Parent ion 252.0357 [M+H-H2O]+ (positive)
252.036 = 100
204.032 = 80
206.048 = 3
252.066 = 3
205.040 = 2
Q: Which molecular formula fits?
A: C11H12ClN3OS
Q: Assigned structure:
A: C[S+]([O-])CCNc1ccc2cc(Cl)cnc2n1
Q: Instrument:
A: Orbitrap ID-X
Q: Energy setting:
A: NCE 20
